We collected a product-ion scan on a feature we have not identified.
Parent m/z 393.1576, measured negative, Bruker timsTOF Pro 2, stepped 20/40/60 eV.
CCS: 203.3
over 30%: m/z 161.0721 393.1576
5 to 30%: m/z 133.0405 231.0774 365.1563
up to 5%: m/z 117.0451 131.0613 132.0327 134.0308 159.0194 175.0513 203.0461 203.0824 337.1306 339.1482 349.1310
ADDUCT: [M-H]-
FORMULA: C21H22N4O4
SMILES: c1(=O)n(CC)c2ccccc2n1CCC(=O)Nc1ccc2c(c1)NC(=O)C(C)O2
